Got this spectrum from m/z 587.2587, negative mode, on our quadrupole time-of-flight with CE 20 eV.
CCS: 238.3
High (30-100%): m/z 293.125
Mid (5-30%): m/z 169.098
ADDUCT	[2M-H]-
FORMULA	C13H18N4O4
SMILES	CC(C)N1CC(C(=O)Nc2ccn(CC(=O)O)n2)CC1=O
